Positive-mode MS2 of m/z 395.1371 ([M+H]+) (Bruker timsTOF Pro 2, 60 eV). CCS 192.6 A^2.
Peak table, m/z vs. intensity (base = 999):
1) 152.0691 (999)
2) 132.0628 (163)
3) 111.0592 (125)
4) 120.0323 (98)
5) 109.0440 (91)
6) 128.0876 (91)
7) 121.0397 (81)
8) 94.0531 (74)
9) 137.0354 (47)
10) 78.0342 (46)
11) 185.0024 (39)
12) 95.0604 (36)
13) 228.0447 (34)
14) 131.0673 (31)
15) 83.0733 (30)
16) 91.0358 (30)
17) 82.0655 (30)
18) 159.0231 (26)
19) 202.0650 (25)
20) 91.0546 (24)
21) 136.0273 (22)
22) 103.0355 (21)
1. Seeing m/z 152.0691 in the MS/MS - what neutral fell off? C9H13N3O3S
2. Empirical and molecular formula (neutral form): C15H21F3N4O3S
3. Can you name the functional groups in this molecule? sulfonamide, urea, pyridine, pyrrolidine, trifluoromethyl
4. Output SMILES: CN(C)S(=O)(=O)c1ccc(NC(=O)N2CCC(C(F)(F)F)C2(C)C)nc1
